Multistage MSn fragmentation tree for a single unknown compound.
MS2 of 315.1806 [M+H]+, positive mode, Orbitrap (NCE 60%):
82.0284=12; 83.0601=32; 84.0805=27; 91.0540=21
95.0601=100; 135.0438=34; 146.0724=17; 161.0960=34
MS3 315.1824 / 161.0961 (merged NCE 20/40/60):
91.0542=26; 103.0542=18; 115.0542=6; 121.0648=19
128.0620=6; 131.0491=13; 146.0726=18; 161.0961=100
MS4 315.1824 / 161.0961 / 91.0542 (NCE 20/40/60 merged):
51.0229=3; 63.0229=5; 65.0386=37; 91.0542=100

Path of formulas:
C17H23N4O2+, minus C6H10N4O gives C11H13O+, minus C4H6O gives C7H7+
{"formula": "C17H22N4O2", "smiles": "COc1cccc(C2CCCN2C(=O)NCc2cnn(C)c2)c1"}
